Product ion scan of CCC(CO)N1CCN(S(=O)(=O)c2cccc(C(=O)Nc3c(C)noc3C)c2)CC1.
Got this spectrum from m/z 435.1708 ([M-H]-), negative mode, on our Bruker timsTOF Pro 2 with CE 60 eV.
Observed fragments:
103.0425 18 C7H5N-
118.0295 12 C7H4NO-
119.0498 12
130.0288 14
131.0375 100
141.0014 11 C6H5O2S-
146.0257 31
147.0323 60
156.0118 12 C6H6NO2S-
170.0846 18
173.0485 46
183.0129 21
195.0000 28
196.0074 15 C8H6NO3S-
211.0183 11 C8H7N2O3S-
214.0748 15
